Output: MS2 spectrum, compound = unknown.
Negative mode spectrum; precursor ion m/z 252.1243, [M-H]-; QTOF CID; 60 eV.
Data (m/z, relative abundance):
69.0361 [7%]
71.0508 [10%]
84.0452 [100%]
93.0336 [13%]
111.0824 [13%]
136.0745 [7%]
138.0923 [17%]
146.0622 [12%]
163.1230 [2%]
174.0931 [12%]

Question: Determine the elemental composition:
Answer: C13H19NO4
Question: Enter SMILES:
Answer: CC1(C)C(NC(=O)C2(C(=O)O)CC2)C2CCOC21
